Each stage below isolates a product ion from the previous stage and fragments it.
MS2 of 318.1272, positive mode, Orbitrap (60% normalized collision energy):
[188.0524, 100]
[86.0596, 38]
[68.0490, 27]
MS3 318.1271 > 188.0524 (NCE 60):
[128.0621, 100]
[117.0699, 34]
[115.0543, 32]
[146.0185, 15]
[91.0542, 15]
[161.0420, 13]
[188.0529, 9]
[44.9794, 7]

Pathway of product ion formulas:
C16H20N3O2S+ -(C5H10N2O2)-> C11H10NS+
- By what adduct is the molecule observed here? [M+H]+
- Which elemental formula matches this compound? C16H19N3O2S
- Suggested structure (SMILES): Cc1ncsc1-c1ccc(CNC(=O)C2CC(O)CN2)cc1
- Title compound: (2S,4R)-4-hydroxy-N-(4-(4-methylthiazol-5-yl)benzyl)pyrrolidine-2-carboxamide
